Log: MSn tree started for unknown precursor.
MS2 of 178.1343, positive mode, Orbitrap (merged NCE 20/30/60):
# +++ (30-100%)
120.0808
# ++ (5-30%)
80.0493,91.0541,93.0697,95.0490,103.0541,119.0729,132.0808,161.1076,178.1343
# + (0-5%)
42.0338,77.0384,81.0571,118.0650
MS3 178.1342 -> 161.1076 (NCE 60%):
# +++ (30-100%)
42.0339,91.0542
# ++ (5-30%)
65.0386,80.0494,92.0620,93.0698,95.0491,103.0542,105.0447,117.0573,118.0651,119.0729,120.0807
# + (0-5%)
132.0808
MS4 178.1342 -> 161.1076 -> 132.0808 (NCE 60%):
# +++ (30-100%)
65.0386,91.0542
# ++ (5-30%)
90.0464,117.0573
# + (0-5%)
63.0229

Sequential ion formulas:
C10H16N3+ -(H3N)-> C10H13N2+ -(CH3N)-> C9H10N+
{"adduct": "[M+H]+", "formula": "C10H15N3", "class": "Phenylmethylamines", "smiles": "NCc1cccc(CN=C(C)N)c1"}
